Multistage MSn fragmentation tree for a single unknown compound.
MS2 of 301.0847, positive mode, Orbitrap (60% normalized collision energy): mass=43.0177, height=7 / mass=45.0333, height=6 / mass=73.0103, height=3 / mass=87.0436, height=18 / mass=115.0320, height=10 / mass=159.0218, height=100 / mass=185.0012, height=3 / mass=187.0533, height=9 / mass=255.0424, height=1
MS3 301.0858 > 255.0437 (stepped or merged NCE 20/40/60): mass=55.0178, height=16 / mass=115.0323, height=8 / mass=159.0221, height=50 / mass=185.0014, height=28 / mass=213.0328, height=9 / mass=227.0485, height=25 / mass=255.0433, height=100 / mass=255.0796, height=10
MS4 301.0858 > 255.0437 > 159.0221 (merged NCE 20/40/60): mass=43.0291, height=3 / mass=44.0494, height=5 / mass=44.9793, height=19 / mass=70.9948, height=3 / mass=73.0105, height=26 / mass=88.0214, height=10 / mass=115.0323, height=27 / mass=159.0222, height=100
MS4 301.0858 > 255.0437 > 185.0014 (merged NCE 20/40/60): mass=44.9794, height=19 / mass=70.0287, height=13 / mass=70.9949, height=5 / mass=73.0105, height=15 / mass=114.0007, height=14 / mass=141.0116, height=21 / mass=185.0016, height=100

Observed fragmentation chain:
C12H17N2O5S+ -(C2H6O)-> C10H11N2O4S+ -(C5H4O2)-> C5H7N2O2S+
C12H17N2O5S+ -(C2H6O)-> C10H11N2O4S+ -(C4H6O)-> C6H5N2O3S+
1. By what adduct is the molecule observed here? [M+H]+
2. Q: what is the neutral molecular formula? C12H16N2O5S
3. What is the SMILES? CCOC(=O)c1sc(NC(=O)CCCC(=O)O)nc1C
